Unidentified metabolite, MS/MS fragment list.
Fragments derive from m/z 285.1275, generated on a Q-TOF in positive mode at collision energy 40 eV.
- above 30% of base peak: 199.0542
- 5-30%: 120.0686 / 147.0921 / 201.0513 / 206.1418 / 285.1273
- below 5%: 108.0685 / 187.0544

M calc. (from [M+H]+): 285.1275 - 1.0073 = 284.1202 Da
Entry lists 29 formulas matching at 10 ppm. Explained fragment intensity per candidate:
C13H20N2O3S +2.7 ppm, 96%
C11H25O4PS -3.1 ppm, 96%
C12H25ClO3S -3.8 ppm, 95%
C11H22FO5P +4.7 ppm, 96%
C7H21N6O2PS +6.3 ppm, 96%
Spectrum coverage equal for C13H20N2O3S and C11H25O4PS. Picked C13H20N2O3S, +2.7 ppm, RDBE 5.
What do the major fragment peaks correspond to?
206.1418 C12H18N2O+, loss of CH3O2S
199.0542 C8H11N2O2S+, loss of C5H10O
147.0921 C9H11N2+, loss of C4H10O3S
120.0686 C7H8N2+, loss of C6H13O3S
Annotated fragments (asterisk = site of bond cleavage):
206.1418 *c1ccc(N(C)CC2CCCOC2)nc1
199.0542 *CN(C)c1ccc(S(C)(=O)=O)cn1
120.0686 *CN(C)c1ccc(*)cn1
Taken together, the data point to n1cc(S(C)(=O)=O)ccc1N(C)CC1CCCOC1 (C13H20N2O3S).
